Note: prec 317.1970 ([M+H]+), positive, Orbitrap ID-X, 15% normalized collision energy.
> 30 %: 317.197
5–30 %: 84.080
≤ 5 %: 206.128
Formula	C17H24N4O2
Precursor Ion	C17H25N4O2+
Fragments	84.080 C5H10N+
Smiles	Cc1cccc(C(=O)N2CCN(C(=O)CN3CCCC3)CC2)n1
